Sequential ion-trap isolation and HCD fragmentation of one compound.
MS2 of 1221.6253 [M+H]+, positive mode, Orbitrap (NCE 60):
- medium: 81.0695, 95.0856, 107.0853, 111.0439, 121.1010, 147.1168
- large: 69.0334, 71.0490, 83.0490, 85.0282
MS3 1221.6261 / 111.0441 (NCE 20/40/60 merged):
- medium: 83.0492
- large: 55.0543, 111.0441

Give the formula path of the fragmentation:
C59H97O26+, minus C53H90O24 gives C6H7O2+
{"formula": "C59H96O26", "np_class": "Terpenoids > Triterpenoids", "smiles": "C=C(C)C1CCC2(C(=O)OC3OC(COC4OC(CO)C(OC5OC(C)C(O)C(O)C5O)C(O)C4O)C(O)C(O)C3O)CCC3(C)C(CCC4C5(C)CCC(OC6OCC(O)C(O)C6OC6OC(C)C(O)C(O)C6O)C(C)(CO)C5CCC43C)C12", "name": "Anemoside B4"}
